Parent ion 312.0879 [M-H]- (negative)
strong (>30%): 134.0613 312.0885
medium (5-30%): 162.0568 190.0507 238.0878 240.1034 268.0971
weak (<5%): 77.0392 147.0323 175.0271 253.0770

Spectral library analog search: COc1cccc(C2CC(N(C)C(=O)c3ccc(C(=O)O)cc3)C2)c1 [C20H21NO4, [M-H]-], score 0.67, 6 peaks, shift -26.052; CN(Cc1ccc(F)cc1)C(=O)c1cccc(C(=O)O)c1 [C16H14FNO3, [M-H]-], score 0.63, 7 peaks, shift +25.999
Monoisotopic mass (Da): 313.0950
Which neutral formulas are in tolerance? C17H15NO5 (+0.5 ppm), C8H17F2N7S2 (-1.0 ppm), C17H16ClN3O (-9.6 ppm); 52 CHNOPSFCl formulas within 10 ppm
Formula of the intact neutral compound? C17H15NO5
Q: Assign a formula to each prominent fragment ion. 268.0971 C16H14NO3-; 240.1034 C15H14NO2-; 238.0878 C15H12NO2-; 190.0507 C10H8NO3-; 162.0568 C9H8NO2-; 134.0613 C8H8NO-
What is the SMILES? CN(Cc1ccc2c(c1)OCO2)C(=O)c1cccc(C(=O)O)c1
Instrument: Bruker timsTOF Pro 2
Energy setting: 20 eV
CCS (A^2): 178.2
